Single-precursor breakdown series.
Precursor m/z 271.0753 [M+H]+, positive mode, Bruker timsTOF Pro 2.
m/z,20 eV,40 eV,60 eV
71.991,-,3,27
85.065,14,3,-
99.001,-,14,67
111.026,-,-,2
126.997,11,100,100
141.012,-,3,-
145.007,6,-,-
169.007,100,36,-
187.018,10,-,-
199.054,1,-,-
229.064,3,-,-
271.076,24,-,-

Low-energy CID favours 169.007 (C6H5N2O2S+), whereas high-energy CID favours 126.997 (C4H3N2OS+).
Write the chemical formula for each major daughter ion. 187.018 C6H7N2O3S+; 169.007 C6H5N2O2S+; 126.997 C4H3N2OS+; 99.001 C3H3N2S+; 85.065 C5H9O+. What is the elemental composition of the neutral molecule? C11H14N2O4S. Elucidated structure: CC(=O)Nc1nc(C(=O)OCC2(C)COC2)cs1.
